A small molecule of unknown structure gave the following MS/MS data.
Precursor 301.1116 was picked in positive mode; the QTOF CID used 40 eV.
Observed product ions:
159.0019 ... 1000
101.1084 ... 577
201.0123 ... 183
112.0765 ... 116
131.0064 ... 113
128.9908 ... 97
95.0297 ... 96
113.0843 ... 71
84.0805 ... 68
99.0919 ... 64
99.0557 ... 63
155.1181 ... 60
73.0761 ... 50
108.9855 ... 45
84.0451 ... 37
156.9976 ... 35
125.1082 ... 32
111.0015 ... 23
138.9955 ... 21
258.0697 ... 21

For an [M+H]+ ion, the uncharged species has mass 301.1116 - 1.0073 = 300.1043 Da.
Taking C14H18ClFN2O2 from the 40 candidates at 10 ppm (+0.8 ppm error, RDBE 6).
Interpretation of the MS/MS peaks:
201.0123 C9H7ClFO2+, loss of C5H12N2
159.0019 C7H5ClFO+, loss of C7H14N2O
131.0064 C6H5ClF+, loss of C8H14N2O2
128.9908 C6H3ClF+, loss of C8H16N2O2
113.0843 C6H11NO+, loss of C8H8ClFNO
112.0765 C6H10NO+, loss of C8H9ClFNO
101.1084 C5H13N2+, loss of C9H6ClFO2
95.0297 C6H4F+, loss of C8H15ClN2O2
84.0805 C5H10N+, loss of C9H9ClFNO2
These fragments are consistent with 3-(2-chloro-4-fluorophenoxy)-1-(1,4-diazepan-1-yl)propan-1-one, C14H18ClFN2O2 (O=C(CCOc1ccc(F)cc1Cl)N1CCCNCC1).
